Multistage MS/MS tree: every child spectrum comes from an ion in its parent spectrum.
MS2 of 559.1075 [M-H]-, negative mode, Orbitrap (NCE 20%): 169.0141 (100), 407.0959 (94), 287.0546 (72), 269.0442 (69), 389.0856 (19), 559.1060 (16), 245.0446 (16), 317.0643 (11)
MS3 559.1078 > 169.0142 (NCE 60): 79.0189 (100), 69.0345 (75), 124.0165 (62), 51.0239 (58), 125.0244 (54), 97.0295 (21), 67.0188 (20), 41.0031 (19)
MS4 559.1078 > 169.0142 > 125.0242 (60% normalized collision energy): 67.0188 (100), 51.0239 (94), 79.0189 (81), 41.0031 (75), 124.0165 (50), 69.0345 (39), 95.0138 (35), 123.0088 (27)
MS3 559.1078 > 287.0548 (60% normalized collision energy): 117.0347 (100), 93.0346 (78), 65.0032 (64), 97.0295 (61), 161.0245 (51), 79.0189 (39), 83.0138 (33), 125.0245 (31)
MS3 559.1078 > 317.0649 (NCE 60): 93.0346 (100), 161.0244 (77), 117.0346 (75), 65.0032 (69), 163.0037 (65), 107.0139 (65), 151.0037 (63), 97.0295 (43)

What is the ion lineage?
C26H23O14- -(C19H18O9)-> C7H5O5- -(CO2)-> C6H5O3-
C26H23O14- -(C11H12O8)-> C15H11O6-
C26H23O14- -(C10H10O7)-> C16H13O7-
Q: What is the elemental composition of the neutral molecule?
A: C26H24O14
Q: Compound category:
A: Organic oxygen compounds > Organooxygen compounds > Carbohydrates and carbohydrate conjugates
Q: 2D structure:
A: O=C(OC1C(c2c(O)cc(O)c(C(=O)c3ccc(O)cc3)c2O)OC(CO)C(O)C1O)c1cc(O)c(O)c(O)c1
